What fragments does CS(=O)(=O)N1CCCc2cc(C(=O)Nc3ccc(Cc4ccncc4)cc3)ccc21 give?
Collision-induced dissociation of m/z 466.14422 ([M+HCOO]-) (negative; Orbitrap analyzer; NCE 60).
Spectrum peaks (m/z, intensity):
DOMINANT: 340.14322 | INTERMEDIATE: 209.07036; 341.15079 | MINOR: 130.06511; 195.03427; 210.05774; 326.12766
